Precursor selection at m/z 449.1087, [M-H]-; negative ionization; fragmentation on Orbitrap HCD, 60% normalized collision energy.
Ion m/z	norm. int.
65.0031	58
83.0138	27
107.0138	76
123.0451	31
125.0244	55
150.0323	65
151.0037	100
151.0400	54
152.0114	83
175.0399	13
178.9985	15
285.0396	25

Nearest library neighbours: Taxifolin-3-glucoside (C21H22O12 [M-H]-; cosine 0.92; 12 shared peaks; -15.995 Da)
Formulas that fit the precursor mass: C21H22O11 (-0.5 ppm), C17H33Cl2O5PS (-0.8 ppm), C19H18F3N6O2P (-4.7 ppm), C19H27FO7S2 (-5.0 ppm); 160 CHNOPSFCl formulas within 5 ppm
Composition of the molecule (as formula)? C21H22O11
What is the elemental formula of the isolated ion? C21H21O11-
Main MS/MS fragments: 152.0114 C7H4O4-, 151.0037 C7H3O4-, 107.0138 C6H3O2-
Substructures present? ketone, phenol, alcohol, glycoside, benzene ring
Putative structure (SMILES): CC1OC(OC2C(=O)c3c(O)cc(O)cc3OC2c2ccc(O)c(O)c2)C(O)C(O)C1O
Library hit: Astilbin
Taxa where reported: Smilax glabra, Vitis vinifera, Hypericum perforatum, among others
